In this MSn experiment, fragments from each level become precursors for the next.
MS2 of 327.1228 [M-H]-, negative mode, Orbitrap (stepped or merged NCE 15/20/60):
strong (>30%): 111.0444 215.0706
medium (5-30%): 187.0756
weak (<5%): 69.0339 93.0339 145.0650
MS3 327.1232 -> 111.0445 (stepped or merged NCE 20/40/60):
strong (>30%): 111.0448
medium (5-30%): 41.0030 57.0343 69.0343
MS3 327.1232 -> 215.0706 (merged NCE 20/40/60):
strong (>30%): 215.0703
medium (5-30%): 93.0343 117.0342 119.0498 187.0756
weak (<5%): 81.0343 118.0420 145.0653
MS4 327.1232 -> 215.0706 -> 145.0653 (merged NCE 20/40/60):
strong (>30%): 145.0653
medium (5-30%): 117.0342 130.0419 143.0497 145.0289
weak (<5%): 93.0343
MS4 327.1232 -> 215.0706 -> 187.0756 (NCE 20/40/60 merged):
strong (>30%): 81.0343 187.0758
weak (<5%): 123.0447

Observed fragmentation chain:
C19H19O5- -(C13H12O3)-> C6H7O2-
C19H19O5- -(C6H8O2)-> C13H11O3- -(C3H2O2)-> C10H9O-
C19H19O5- -(C6H8O2)-> C13H11O3- -(CO)-> C12H11O2-
{"formula": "C19H20O5", "smiles": "O=C1CCCC(O)=C1C(C1=C(O)CCCC1=O)c1ccc(O)cc1"}
